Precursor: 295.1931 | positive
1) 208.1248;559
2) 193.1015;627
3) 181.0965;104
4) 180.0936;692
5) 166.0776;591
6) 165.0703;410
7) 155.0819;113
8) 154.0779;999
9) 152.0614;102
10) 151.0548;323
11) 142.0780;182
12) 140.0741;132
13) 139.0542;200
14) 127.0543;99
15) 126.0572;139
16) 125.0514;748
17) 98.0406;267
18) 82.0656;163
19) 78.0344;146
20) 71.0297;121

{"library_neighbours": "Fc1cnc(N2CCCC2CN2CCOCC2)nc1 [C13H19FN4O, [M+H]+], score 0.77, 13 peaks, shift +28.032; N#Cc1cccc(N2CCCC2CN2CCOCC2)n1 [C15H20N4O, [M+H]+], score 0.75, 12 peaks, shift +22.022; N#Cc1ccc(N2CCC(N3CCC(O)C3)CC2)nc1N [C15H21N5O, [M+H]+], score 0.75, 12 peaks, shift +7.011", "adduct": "[M+H]+", "formula": "C15H23FN4O", "precursor_ion": "C15H24FN4O+", "smiles": "CCc1ncnc(N2CCCC2CN2CCOCC2)c1F", "instrument": "Bruker timsTOF Pro 2", "collision_energy": "60 eV", "ccs": "166.3"}
